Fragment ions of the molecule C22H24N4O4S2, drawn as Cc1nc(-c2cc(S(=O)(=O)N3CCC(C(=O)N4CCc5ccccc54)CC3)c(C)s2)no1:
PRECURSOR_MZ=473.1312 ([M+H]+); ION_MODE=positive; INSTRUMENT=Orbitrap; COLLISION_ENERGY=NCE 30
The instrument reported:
82.065,0.11 98.060,0.03 120.081,0.34 126.055,0.04 208.054,0.03 242.989,0.54 262.100,0.02 272.016,0.75 284.052,0.03 293.095,0.04 312.047,0.02 326.062,1.00 354.057,0.40
